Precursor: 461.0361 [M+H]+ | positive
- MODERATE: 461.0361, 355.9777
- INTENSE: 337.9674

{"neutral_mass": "460.0284", "formula": "C20H17IN2O3", "fragments": "337.9674 C13H9INO2+", "smiles": "COc1ccc(N2C(=O)c3cc(I)ccc3NC2c2ccc(C)o2)cc1", "instrument": "Orbitrap ID-X", "collision_energy": "NCE 20%"}
